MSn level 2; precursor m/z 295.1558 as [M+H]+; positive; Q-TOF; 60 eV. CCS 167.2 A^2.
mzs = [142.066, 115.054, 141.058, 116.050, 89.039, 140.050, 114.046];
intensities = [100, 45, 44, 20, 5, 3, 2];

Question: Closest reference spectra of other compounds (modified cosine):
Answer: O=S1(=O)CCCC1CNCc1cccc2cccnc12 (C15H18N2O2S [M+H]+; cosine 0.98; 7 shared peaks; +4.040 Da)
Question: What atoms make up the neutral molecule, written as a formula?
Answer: C17H18N4O
Question: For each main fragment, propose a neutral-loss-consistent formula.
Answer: 142.066 C10H8N+; 141.058 C10H7N+; 140.050 C10H6N+
Question: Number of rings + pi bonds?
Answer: 11
Question: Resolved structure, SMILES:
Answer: CCCC(=O)Nc1ccn(Cc2cccc3cccnc23)n1
